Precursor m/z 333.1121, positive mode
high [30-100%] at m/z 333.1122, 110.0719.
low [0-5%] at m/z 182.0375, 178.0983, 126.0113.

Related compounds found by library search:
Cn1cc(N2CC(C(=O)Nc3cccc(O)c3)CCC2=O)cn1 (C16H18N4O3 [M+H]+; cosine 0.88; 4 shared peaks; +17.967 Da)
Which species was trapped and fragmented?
[M+H]+
Possible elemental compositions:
C13H20N2O6S (+1.9 ppm), C16H17ClN4O2 (+2.5 ppm), C11H22F2N2O3S2 (+2.5 ppm), C13H21ClN4O2S (-7.7 ppm), C10H22Cl2N4O4 (+9.1 ppm); 82 CHNOPSFCl formulas within 10 ppm
Write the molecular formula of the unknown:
C16H17ClN4O2
Fragment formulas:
178.0983 C9H12N3O+; 126.0113 C6H5ClN+; 110.0719 C5H8N3+
For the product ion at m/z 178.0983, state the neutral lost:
C7H6ClNO
Structural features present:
amide, lactam, benzene ring, pyrazole, aryl chloride
Any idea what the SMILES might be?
N(C(=O)C1CCC(=O)N(c2cnn(C)c2)C1)c1ccc(Cl)cc1
MS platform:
Bruker timsTOF Pro 2
Collision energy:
20/40/60 eV combined
Collision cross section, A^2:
185.8
